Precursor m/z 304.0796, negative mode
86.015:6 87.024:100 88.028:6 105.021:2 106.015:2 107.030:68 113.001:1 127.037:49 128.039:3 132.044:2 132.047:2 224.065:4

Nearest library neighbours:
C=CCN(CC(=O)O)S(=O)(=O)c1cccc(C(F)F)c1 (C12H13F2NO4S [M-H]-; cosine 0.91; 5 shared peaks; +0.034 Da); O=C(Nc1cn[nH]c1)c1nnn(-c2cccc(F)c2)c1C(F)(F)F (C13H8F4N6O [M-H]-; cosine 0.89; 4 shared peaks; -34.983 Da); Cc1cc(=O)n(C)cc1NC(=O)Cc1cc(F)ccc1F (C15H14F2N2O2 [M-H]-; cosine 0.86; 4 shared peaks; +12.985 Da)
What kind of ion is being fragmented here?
[M-H]-
What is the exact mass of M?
305.0863
Formulas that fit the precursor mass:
C16H13F2NO3 (+1.7 ppm), C13H18Cl2FN3 (+2.3 ppm), C19H12FNO2 (+5.5 ppm); 50 CHNOPSFCl formulas within 10 ppm
What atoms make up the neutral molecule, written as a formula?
C16H13F2NO3
Composition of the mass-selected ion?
C16H12F2NO3-
Can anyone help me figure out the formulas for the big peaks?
127.037 C7H5F2-, 107.030 C7H4F-, 87.024 C7H3-, 86.015 C7H2-
Total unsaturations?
10
Can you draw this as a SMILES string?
c1(F)ccc(CC(=O)NCc2cccc(C(=O)O)c2)cc1F
MS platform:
Bruker timsTOF Pro 2
Energy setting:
60 eV
Collision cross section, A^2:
169.1
